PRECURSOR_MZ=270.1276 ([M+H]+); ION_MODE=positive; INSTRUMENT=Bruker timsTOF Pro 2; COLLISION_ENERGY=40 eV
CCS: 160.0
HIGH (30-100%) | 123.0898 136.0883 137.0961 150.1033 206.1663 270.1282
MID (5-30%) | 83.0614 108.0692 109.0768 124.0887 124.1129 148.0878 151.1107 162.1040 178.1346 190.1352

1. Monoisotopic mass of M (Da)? 269.1198
2. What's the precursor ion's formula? C12H20N3O2S+
3. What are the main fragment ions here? 206.1663 C12H20N3+; 190.1352 C11H16N3+; 178.1346 C10H16N3+; 162.1040 C9H12N3+; 150.1033 C8H12N3+; 136.0883 C7H10N3+; 109.0768 C6H9N2+; 108.0692 C6H8N2+
4. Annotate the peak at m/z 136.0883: C7H10N3+
5. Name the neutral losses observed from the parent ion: O2S (sulfur dioxide) to 206.1663
6. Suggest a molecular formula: C12H19N3O2S
7. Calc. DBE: 5
8. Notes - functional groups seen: aniline nitrogen, pyrimidine
9. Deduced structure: Cc1cc(N2CCS(=O)(=O)CC(C)C2)nc(C)n1
